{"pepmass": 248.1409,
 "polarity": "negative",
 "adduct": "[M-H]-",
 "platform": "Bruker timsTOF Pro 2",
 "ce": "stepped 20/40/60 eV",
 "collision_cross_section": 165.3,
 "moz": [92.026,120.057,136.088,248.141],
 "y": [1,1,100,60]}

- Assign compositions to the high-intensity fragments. 136.088 C7H10N3-
- Assign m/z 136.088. C7H10N3-
- Identify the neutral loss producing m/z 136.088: C6H8O2
- MolecularFormula: C13H19N3O2
- What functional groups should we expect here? carboxylic acid, pyrimidine
- SMILES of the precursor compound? CC(C)c1nccc(NC2CCCC2C(=O)O)n1
